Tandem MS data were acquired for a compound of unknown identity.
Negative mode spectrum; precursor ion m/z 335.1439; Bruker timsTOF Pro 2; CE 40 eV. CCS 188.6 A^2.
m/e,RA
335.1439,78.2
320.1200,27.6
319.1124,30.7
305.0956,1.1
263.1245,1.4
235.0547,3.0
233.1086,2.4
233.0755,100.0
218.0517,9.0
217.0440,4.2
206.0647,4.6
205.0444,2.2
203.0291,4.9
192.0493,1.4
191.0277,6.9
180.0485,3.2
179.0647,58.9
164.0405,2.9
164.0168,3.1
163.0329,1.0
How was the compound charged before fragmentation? [M-H]-. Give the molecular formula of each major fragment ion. 320.1200 C16H20N2O3S-; 319.1124 C16H19N2O3S-; 233.0755 C12H13N2OS-; 218.0517 C11H10N2OS-; 179.0647 C9H11N2S-. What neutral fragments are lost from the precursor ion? CH3 (a methyl radical) to 320.1200. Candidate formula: C17H24N2O3S. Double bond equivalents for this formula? 7. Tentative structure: CC(OCC1CCCO1)C(=O)Nc1cc(C(C)(C)C)sc1C#N.
